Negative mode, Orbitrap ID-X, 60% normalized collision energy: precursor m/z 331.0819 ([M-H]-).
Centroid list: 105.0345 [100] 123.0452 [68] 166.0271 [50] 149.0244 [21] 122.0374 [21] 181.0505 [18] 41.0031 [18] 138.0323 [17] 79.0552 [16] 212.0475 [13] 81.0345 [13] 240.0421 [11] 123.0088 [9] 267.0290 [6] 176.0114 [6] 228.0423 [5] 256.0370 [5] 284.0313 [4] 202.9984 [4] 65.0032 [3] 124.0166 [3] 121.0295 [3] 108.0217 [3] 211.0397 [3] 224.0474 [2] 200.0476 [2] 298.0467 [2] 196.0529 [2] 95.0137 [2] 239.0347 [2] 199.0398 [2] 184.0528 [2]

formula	C17H16O7
smiles	COC(=O)c1cc(OC)cc(O)c1C(=O)c1c(O)cc(C)cc1O
name	Isosulochrin
